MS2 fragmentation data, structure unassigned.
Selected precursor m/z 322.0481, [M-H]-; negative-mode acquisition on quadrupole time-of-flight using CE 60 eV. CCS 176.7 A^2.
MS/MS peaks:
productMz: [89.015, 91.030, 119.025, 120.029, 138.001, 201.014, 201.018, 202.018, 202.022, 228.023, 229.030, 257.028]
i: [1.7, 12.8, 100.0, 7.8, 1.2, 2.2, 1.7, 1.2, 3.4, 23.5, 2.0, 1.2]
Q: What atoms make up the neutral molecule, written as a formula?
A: C14H11F2N3O2S
Q: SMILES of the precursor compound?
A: Cc1csc2nc(-c3ccc(OCC(F)F)cn3)[nH]c(=O)c12
